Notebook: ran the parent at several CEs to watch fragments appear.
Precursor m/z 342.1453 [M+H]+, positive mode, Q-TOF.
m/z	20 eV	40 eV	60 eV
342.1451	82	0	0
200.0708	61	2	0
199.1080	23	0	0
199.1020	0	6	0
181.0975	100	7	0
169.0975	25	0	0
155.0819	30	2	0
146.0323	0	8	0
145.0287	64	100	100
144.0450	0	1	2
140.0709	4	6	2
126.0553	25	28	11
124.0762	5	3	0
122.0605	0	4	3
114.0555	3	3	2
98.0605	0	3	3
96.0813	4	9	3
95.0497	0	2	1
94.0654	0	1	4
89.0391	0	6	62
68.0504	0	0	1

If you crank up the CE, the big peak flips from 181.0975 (C9H13N2O2+) to 145.0287 (C9H5O2+).
fragments: 200.0708 C12H10NO2+, 181.0975 C9H13N2O2+, 169.0975 C8H13N2O2+, 155.0819 C7H11N2O2+, 145.0287 C9H5O2+, 126.0553 C6H8NO2+, 89.0391 C7H5+
formula: C18H19N3O4
smiles: CNC(=O)C1CC(=O)N(C2CN(C(=O)c3cc4ccccc4o3)C2)C1
name: 1-[1-(1-benzofuran-2-carbonyl)azetidin-3-yl]-N-methyl-5-oxopyrrolidine-3-carboxamide
